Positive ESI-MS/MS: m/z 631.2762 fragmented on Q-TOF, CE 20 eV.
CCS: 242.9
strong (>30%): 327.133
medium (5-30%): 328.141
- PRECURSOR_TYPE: [2M+Na]+
- Give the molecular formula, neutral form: C16H20N2O4
- Can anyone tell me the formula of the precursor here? C32H40N4NaO8+
- Write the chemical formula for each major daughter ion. 327.133 C16H20N2NaO4+
